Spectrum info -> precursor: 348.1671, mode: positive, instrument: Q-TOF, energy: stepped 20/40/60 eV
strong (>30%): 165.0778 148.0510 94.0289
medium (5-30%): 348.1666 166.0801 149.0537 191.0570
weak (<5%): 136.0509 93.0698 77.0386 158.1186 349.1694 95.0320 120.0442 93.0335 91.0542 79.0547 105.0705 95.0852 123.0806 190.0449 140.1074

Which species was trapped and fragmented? [M+H]+. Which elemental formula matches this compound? C16H21N5O4. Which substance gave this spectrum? rac-1-{[3-(furan-2-yl)-1H-1,2,4-triazol-5-yl]methyl}-3-[(1R,3R)-3-hydroxy-7-oxaspiro[3.5]nonan-1-yl]urea. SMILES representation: O=C(NCc1nc(-c2ccco2)n[nH]1)NC1CC(O)C12CCOCC2.
